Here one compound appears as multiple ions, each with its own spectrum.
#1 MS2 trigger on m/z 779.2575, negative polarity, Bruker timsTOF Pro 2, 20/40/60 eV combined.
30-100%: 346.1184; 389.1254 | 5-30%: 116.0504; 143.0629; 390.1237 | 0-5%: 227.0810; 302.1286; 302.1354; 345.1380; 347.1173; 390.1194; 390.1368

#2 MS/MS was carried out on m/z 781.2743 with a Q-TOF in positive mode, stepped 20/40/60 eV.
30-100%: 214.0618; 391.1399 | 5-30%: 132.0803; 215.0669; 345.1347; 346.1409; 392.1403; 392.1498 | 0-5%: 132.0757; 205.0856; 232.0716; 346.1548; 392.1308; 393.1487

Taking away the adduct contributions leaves 390.1324 from 779.2575 as [2M-H]-, 390.1335 from 781.2743 as [2M+H]+.
Question: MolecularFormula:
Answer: C21H18N4O4
Question: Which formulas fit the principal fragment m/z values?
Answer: from the [2M+H]+ precursor, 391.1399 C21H19N4O4+, 345.1347 C20H17N4O2+, 214.0618 C11H8N3O2+, 132.0803 C9H10N+
Question: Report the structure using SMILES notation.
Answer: NC(=O)c1cc(C(=O)N2Cc3ccccc3CC2C(=O)O)nn1-c1ccccc1
